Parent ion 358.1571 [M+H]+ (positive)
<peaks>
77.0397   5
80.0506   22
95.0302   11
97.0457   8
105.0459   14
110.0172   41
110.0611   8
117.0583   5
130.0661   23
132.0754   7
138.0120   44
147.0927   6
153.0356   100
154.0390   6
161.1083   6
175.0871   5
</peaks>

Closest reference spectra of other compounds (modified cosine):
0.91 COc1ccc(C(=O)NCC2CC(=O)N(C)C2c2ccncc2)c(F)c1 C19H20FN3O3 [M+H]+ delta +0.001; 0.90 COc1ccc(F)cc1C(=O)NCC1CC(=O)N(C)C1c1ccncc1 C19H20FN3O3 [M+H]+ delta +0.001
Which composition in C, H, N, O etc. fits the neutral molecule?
C19H20FN3O3
Precursor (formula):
C19H21FN3O3+
Major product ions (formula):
175.0871 C10H11N2O+; 153.0356 C8H6FO2+; 97.0457 C6H6F+; 95.0302 C6H4F+
In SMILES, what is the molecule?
n1ccc(C2C(CNC(=O)c3c(F)cccc3OC)CC(=O)N2C)cc1
What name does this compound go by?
2-fluoro-6-methoxy-N-{[(2R,3S)-1-methyl-5-oxo-2-(pyridin-4-yl)pyrrolidin-3-yl]methyl}benzamide
Instrument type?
Bruker timsTOF Pro 2
CE:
60 eV
CCS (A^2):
189.2
